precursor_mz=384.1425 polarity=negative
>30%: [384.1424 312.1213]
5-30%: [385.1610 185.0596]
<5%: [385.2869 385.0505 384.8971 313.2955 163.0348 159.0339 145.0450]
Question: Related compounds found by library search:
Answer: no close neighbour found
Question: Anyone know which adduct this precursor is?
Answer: [M-H]-
Question: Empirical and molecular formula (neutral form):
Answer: C19H22F3NO4
Question: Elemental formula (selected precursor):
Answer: C19H21F3NO4-
Question: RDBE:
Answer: 8
Question: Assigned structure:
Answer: O=C(O)CCN(C(=O)C1CC1c1cccc(C(F)(F)F)c1)C1CCOCC1
Question: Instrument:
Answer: Bruker timsTOF Pro 2
Question: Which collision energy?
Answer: 20/40/60 eV combined
Question: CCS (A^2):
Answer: 201.9
